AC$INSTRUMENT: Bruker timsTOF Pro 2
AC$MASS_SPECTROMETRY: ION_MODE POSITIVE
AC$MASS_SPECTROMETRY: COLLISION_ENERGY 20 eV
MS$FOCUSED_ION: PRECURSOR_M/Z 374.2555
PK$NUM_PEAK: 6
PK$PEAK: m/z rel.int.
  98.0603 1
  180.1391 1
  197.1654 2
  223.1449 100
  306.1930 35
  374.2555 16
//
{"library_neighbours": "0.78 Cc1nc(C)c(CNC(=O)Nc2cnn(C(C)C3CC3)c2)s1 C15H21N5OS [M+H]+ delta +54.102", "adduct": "[M+H]+", "formula": "C20H31N5O2", "smiles": "CC(C1CC1)n1cc(NC(=O)N2CCC(CC(=O)N3CCCC3)CC2)cn1"}
